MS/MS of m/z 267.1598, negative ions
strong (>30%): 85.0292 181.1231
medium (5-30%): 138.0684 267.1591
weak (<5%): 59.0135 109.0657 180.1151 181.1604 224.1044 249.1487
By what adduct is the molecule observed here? [M-H]-. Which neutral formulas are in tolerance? C13H26F2OS (-0.6 ppm), C15H24O4 (-1.4 ppm), C16H25FS (+3.6 ppm); 7 CHNOPSFCl formulas within 5 ppm. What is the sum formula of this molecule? C15H24O4. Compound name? Acoric acid. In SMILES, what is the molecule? CC(C)C(=O)C1(C(C)CC(=O)O)CCC(C)C(=O)C1. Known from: Solanum lycopersicum. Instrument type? Orbitrap ID-X. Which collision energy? 20% (normalized).
